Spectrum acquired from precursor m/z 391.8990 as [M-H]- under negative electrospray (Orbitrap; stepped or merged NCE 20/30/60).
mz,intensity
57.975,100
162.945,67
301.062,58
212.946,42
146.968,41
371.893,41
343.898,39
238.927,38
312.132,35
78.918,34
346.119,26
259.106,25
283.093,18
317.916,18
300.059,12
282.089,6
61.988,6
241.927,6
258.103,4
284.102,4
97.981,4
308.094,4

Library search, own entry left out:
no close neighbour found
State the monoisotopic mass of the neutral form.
392.9075
Determine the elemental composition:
C11H9BrFN3OS3
Ion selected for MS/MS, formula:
C11H8BrFN3OS3-
Detected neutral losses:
FH (hydrogen fluoride) to 371.893
Best-matching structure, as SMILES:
CSc1nsc(SCC(=O)Nc2ccc(Br)cc2F)n1
Name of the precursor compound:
N-(4-bromo-2-fluorophenyl)-2-{[3-(methylsulfanyl)-1,2,4-thiadiazol-5-yl]sulfanyl}acetamide
